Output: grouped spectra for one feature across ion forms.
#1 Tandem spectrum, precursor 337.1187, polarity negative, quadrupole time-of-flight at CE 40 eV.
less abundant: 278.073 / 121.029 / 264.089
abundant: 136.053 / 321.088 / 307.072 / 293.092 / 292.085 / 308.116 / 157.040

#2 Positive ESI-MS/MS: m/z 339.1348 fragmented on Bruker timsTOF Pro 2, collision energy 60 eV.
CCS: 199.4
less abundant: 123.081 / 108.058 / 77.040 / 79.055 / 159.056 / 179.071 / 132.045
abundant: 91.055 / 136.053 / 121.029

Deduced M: 338.1260 from 337.1187 as [M-H]-; 338.1275 from 339.1348 as [M+H]+.
- Formula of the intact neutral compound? C19H18N2O4
- For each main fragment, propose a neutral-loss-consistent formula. from the [M-H]- precursor, 321.088 C18H13N2O4-; 307.072 C17H11N2O4-; 293.092 C17H13N2O3-; 292.085 C17H12N2O3-; 136.053 C8H8O2-
- Please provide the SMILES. o1cncc1-c1ccc(NC(=O)c2cc(OC)c(C)c(OC)c2)cc1
